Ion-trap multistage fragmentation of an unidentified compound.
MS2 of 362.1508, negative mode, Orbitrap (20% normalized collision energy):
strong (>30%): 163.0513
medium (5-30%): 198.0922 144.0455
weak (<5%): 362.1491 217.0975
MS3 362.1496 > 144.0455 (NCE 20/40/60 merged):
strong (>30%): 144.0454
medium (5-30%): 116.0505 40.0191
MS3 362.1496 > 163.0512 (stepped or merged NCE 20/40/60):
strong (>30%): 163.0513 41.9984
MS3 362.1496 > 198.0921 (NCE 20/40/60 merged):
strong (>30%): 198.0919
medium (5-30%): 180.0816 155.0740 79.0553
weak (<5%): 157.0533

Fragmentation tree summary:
C21H20N3O3- -(C12H14N2O2)-> C9H6NO-
C21H20N3O3- -(C13H13NO)-> C8H7N2O2-
C21H20N3O3- -(C8H8N2O2)-> C13H12NO-
ADDUCT: [M-H]-
FORMULA: C21H21N3O3
NAME: Austamide
SMILES: CC1(C)C=CN2C(=O)C3=CCCN3C(=O)C2CC12Nc1ccccc1C2=O
